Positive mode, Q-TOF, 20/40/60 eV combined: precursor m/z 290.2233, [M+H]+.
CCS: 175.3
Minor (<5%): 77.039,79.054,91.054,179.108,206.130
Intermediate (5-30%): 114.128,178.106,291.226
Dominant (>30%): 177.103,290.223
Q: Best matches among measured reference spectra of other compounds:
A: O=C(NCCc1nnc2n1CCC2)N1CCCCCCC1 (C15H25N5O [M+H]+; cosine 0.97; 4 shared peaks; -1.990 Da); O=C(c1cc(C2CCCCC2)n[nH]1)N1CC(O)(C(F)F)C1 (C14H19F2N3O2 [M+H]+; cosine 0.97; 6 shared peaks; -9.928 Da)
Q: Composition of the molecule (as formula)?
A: C17H27N3O
Q: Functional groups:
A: amide; piperidine; pyrazole
Q: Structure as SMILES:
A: c1c(C2CCCCC2)n[nH]c1C(=O)N1CCC(C)CC1C
